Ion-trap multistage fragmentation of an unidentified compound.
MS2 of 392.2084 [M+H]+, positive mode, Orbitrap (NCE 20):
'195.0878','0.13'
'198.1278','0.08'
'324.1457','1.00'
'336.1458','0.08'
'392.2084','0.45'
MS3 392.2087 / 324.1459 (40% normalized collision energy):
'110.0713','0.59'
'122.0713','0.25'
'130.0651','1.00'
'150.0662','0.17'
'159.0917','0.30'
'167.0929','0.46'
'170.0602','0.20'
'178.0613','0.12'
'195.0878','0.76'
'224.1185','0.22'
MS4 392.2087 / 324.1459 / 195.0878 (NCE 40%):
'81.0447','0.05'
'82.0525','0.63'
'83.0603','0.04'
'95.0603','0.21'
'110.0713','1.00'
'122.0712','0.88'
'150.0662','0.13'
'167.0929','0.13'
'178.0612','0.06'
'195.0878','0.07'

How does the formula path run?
C22H26N5O2+, minus C5H8 gives C17H18N5O2+, minus C9H7N gives C8H11N4O2+
Top-ranked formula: C22H25N5O2. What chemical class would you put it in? Pyrroloindoles. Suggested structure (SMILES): C=CC(C)(C)C12CC3C(=O)NC(Cc4cnc[nH]4)C(=O)N3C1Nc1ccccc12. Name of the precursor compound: 3,12-Dihydroroquefortine.
